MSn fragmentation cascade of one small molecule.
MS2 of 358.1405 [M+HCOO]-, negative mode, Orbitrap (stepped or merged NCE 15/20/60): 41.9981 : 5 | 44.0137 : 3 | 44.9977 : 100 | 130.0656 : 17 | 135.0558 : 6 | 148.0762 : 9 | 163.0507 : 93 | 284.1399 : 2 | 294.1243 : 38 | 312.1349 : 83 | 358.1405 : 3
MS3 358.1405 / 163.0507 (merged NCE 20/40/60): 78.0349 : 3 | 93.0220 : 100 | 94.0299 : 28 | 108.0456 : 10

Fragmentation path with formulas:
C18H20N3O5-, minus C10H13NO3 gives C8H7N2O2-
- Which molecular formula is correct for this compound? C17H19N3O3
- Which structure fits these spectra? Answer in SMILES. COc1cc(CNC(=O)NC2c3ccccc3CC2O)ccn1
